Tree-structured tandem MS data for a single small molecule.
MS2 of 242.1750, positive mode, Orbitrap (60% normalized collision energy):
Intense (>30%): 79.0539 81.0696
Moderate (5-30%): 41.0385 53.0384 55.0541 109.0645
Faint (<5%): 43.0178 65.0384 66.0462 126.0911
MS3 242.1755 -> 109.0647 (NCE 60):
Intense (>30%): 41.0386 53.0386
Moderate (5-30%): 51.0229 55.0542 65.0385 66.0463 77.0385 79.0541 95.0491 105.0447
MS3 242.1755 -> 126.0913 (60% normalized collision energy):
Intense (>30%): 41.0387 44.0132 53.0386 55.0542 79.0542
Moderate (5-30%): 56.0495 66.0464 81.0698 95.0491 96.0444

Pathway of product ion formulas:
C13H24NO3+ -(C6H15NO2)-> C7H9O+
C13H24NO3+ -(C6H12O2)-> C7H12NO+
Anyone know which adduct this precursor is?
[M+H]+
State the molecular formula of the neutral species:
C13H23NO3
SMILES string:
CC=CC=C(C)C(=O)NC(CO)C(C)(O)CC
